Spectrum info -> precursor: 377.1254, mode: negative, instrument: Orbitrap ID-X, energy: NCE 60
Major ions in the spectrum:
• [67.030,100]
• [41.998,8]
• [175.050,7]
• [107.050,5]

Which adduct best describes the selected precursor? [M-H]-. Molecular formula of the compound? C20H18N4O4. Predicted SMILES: O=C(N=C(NC(=O)OCc1ccccc1)n1cccn1)OCc1ccccc1.
